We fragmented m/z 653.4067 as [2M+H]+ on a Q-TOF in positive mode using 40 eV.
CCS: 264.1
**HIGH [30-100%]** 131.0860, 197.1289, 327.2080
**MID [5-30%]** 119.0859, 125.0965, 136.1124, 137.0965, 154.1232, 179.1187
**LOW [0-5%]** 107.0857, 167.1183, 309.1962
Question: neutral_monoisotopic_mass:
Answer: 326.1994
Question: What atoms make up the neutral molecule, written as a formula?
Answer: C20H26N2O2
Question: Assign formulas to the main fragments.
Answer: 327.2080 C20H27N2O2+; 197.1289 C10H17N2O2+; 131.0860 C10H11+
Question: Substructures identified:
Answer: urea, benzene ring
Question: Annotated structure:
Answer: Cc1cccc2c1CCC2NC(=O)NCC12CC1COC21CCC1
